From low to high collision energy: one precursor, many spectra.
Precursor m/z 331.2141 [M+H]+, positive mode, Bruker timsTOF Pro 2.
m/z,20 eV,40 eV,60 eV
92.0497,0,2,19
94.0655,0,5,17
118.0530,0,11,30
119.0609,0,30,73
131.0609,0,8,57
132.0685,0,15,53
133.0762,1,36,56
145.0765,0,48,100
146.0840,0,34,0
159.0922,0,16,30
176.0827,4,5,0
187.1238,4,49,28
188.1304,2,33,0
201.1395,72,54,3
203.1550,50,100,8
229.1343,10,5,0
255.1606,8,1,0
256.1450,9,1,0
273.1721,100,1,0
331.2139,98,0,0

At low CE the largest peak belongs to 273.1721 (C15H21N4O+); by high CE, 145.0765 (C9H9N2+) is largest.
Q: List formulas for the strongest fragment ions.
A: 273.1721 C15H21N4O+, 203.1550 C13H19N2+, 201.1395 C13H17N2+, 188.1304 C12H16N2+, 187.1238 C12H15N2+, 159.0922 C10H11N2+, 146.0840 C9H10N2+, 145.0765 C9H9N2+
Q: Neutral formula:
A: C18H26N4O2
Q: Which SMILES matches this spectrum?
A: COC(C)c1noc(CNc2ccccc2N2CCCCCC2)n1
